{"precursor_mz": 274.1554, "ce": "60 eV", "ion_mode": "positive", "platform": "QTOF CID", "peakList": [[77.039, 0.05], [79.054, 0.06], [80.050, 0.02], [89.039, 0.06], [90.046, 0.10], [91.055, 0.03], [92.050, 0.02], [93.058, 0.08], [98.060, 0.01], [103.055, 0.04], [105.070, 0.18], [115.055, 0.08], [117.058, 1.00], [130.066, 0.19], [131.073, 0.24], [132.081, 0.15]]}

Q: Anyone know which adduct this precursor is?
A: [M+H]+
Q: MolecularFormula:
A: C15H19N3O2
Q: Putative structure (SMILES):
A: C1(=O)CC(C(=O)NCc2ccc3c(c2)CNC3)CN1C
Q: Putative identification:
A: N-[(2,3-dihydro-1H-isoindol-5-yl)methyl]-1-methyl-5-oxopyrrolidine-3-carboxamide
